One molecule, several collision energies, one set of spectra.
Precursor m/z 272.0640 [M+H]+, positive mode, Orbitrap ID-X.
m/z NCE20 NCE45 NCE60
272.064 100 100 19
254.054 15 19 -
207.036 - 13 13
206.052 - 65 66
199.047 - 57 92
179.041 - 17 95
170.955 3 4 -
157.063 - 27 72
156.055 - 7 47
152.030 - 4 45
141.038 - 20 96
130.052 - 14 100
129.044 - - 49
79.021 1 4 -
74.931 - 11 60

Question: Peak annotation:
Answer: 254.054 C11H7F3N3O+; 206.052 C10H6F2N3+; 157.063 C9H7N3+; 156.055 C9H6N3+
Question: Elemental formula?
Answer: C11H8F3N3O2
Question: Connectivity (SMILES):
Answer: O=C(O)c1cc2nc(C3CC3)cc(C(F)(F)F)n2n1
